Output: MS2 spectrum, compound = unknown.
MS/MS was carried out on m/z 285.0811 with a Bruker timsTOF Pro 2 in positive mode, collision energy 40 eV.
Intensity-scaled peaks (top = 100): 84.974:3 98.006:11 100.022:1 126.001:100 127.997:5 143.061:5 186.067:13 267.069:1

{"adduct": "[M+H]+", "formula": "C14H12N4OS", "smiles": "Cc1nc(C(=O)Nc2cccc(-c3ncc[nH]3)c2)cs1"}
